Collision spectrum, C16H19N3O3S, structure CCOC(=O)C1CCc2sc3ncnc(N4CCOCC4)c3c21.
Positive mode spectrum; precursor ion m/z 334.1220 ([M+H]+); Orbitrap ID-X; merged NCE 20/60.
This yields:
(202.108 4)  (204.059 2)  (216.059 12)  (218.075 2)  (230.075 3)  (231.082 6)  (260.085 6)  (262.101 2)  (306.091 47)  (334.121 100)
